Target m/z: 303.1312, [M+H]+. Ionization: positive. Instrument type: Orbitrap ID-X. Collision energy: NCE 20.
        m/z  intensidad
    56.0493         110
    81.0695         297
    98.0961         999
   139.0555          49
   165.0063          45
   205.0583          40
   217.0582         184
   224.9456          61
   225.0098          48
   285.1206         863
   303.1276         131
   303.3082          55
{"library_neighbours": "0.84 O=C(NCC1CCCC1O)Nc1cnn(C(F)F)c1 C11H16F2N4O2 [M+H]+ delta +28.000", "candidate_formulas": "C8H19FN4O7 (+0.5 ppm), C14H17F3N2O2 (-1.0 ppm), C7H17F3N8S (-3.2 ppm), C16H21ClF2O (-3.2 ppm), C9H20F2N4O3S (+5.0 ppm); 21 CHNOPSFCl formulas within 5 ppm", "formula": "C14H17F3N2O2", "precursor_ion": "C14H18F3N2O2+", "fragments": "285.1206 C14H16F3N2O+, 98.0961 C6H12N+, 81.0695 C6H9+", "neutral_losses": "H2O (water) to 285.1206", "groups": "alcohol, urea, benzene ring, trifluoromethyl", "smiles": "O=C(NCCC(O)C1CC1)Nc1cccc(C(F)(F)F)c1"}
